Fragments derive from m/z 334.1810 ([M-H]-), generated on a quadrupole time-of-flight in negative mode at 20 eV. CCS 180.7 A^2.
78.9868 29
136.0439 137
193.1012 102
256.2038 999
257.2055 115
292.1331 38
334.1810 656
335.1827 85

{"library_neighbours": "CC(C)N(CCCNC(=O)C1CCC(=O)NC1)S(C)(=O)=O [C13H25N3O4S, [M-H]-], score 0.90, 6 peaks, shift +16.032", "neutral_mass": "335.1879", "formula": "C14H29N3O4S", "fragments": "256.2038 C13H26N3O2-; 193.1012 C7H17N2O2S-; 136.0439 C4H10NO2S-", "groups": "amide; sulfonamide", "smiles": "CC(C)(C)C(=O)NCC(=O)NCCCN(C(C)C)S(C)(=O)=O"}
